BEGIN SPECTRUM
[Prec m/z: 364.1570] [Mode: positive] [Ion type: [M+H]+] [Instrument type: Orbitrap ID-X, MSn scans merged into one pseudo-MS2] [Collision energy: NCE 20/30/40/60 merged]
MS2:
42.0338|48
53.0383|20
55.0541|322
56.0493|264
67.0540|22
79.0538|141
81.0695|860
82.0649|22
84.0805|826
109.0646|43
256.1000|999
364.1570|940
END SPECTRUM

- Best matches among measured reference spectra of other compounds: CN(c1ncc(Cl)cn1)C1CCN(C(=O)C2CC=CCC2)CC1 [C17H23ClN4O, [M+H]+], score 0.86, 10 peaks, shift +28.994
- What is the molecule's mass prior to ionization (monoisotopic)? 363.1504
- Give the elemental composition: C19H25NO4S
- Neutral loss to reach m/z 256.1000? C7H8O
- Characteristic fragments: 84.0805 = tetrahydropyridinium (piperidine type)
- What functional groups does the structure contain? amide, sulfone, methoxy, benzene ring, piperidine
- Predicted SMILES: COc1ccc(S(=O)(=O)C2CCN(C(=O)C3CC=CCC3)CC2)cc1
